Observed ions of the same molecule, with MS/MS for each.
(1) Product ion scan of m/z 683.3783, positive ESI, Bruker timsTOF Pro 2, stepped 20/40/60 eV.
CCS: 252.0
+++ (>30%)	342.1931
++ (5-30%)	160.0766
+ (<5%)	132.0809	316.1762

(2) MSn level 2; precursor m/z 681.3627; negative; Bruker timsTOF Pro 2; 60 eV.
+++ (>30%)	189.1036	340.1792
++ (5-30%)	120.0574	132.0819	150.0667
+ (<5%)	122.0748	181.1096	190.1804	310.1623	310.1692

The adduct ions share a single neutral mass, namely 341.1855 from 683.3783 as [2M+H]+, 341.1850 from 681.3627 as [2M-H]-.
Provide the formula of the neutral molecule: C18H23N5O2
Assign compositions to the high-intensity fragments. from the [2M-H]- precursor, 340.1792 C18H22N5O2-; 189.1036 C11H13N2O-; 150.0667 C7H8N3O-; 132.0819 C9H10N-; 120.0574 C6H6N3-
Resolved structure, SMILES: Cc1nc(C2CC2)ccc1C(=O)N(C)CC1OCCC1c1ncn[nH]1
